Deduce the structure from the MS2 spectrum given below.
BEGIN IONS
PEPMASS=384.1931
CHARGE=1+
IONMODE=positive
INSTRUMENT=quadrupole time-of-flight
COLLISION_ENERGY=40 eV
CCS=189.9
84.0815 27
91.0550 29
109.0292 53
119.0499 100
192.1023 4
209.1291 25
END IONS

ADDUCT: [M+H]+
NEUTRAL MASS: 383.1845
PRECURSOR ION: C21H26N3O4+
FRAGMENTS: 209.1291 C11H17N2O2+; 119.0499 C8H7O+; 109.0292 C6H5O2+; 91.0550 C7H7+; 84.0815 C5H10N+
DIAGNOSTIC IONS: 84.0815 = tetrahydropyridinium (piperidine type)
FORMULA: C21H25N3O4
RDBE: 11
GROUPS: amide, benzene ring, piperidine, furan
SMILES: Cc1ccccc1C(=O)NCC(=O)N1CCC(NC(=O)c2ccoc2C)CC1
NAME: 2-methyl-N-(1-{2-[(2-methylphenyl)formamido]acetyl}piperidin-4-yl)furan-3-carboxamide
